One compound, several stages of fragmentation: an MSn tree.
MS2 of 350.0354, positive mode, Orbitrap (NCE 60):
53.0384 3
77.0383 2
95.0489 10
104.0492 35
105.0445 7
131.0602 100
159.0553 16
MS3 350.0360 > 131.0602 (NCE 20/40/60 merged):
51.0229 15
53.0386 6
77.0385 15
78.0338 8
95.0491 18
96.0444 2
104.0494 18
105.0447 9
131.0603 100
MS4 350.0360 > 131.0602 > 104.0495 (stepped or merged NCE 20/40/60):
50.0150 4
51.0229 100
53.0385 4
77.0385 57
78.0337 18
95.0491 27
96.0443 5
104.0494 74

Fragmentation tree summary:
C15H13ClN3O3S+ -(C7H6ClNO3S)-> C8H7N2+ -(CHN)-> C7H6N+
ADDUCT: [M+H]+
FORMULA: C15H12ClN3O3S
SMILES: O=S(=O)(NCc1nccnc1-c1ccco1)c1ccccc1Cl
